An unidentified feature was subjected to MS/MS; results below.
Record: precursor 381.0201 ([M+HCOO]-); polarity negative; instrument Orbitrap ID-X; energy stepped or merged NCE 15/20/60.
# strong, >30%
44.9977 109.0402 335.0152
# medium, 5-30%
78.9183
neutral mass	336.0222
precursor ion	C14H14BrN4O4-
fragments	335.0152 C13H12BrN4O2-, 109.0402 C5H5N2O-, 78.9183 Br-
neutral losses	CH2O2 (formic acid from the adduct) to 335.0152
diagnostic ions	78.9183 = bromide
formula	C13H13BrN4O2
rdbe	9
groups	amide, pyridine, aryl bromide
smiles	Cc1ccc(=O)n(CCNC(=O)c2cncc(Br)c2)n1
